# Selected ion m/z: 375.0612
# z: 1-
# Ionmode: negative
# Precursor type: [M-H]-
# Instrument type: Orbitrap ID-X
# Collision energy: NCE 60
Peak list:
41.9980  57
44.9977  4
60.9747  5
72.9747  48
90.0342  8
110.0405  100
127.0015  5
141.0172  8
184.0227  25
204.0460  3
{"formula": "C18H14F2N2O3S", "fragments": "110.0405 C6H5FN-, 72.9747 C2HOS-, 41.9980 CNO-", "diagnostic_ions": "41.9980 = cyanate", "smiles": "O=C(CSC1CC(=O)N(c2ccc(F)cc2)C1=O)Nc1cccc(F)c1"}
